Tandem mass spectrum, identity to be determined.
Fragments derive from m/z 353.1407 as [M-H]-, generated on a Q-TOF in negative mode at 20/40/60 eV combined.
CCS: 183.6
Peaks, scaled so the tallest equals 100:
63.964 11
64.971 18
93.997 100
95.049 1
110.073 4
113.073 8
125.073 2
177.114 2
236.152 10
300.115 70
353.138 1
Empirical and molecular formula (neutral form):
C14H22N6O3S
Resolved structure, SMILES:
Cc1cc(N2CCCC(NS(=O)(=O)N(C)CCC#N)C2=O)n(C)n1
